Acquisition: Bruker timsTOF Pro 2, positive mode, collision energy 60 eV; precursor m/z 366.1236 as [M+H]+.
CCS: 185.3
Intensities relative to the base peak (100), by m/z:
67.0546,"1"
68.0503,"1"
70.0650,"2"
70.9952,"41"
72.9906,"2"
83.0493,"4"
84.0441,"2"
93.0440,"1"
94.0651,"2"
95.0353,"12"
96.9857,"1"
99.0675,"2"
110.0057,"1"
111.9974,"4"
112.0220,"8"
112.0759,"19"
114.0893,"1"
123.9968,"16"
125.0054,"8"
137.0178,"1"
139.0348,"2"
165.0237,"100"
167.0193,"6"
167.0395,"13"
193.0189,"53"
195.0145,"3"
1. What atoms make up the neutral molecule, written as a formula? C15H19N5O4S
2. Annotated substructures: carboxylic acid, amide, thiazole
3. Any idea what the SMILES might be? Cc1nc(-c2nnc[nH]2)sc1C(=O)N(CCC(=O)O)CC1CCCO1
